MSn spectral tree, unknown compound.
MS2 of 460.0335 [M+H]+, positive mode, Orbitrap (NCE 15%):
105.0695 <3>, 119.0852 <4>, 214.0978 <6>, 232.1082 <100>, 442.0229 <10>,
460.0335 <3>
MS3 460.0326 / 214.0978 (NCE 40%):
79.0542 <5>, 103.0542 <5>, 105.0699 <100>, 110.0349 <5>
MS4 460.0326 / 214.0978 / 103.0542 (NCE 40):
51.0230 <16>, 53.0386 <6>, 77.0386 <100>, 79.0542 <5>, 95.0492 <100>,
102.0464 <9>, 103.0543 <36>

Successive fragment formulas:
C20H19BrN3O3S+, minus C8H7BrO2S gives C12H12N3O+, minus C4H5N3O gives C8H7+
1. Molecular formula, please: C20H18BrN3O3S
2. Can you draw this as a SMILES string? O=C(CSc1ccc(Br)cc1)Nc1cn(CCc2ccccc2)nc1C(=O)O
